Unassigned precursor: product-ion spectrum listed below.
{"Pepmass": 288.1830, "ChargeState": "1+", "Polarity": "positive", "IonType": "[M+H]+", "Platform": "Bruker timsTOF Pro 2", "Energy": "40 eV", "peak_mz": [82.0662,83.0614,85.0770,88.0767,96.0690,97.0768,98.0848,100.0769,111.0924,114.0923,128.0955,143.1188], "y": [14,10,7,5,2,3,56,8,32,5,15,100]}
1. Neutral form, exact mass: 287.1746
2. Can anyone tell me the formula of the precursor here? C15H22N5O+
3. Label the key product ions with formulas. 143.1188 C7H15N2O+, 111.0924 C6H11N2+, 98.0848 C5H10N2+
4. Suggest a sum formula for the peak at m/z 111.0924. C6H11N2+
5. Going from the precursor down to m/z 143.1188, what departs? C8H7N3
6. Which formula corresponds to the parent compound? C15H21N5O
7. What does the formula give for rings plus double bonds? 8
8. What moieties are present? methoxy; secondary amine; tertiary amine; benzene ring; piperazine
9. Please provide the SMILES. COCC1CNCCN1Cc1ncnn1-c1ccccc1
